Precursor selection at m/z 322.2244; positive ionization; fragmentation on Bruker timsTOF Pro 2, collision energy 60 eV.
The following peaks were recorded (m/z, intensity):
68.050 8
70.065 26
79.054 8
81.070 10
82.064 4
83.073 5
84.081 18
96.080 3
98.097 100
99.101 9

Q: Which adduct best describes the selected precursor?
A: [M+H]+
Q: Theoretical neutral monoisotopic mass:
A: 321.2165
Q: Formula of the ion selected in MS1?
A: C16H28N5O2+
Q: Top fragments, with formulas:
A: 98.097 C6H12N+, 84.081 C5H10N+, 81.070 C6H9+, 70.065 C4H8N+, 68.050 C4H6N+
Q: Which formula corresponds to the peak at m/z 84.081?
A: C5H10N+
Q: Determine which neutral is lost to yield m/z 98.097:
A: C10H16N4O2
Q: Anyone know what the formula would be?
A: C16H27N5O2
Q: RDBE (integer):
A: 6
Q: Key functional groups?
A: amide, alcohol, tertiary amine
Q: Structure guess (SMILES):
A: CCN(CC(=O)NC1CCCCC1n1cc(CO)nn1)C1CC1
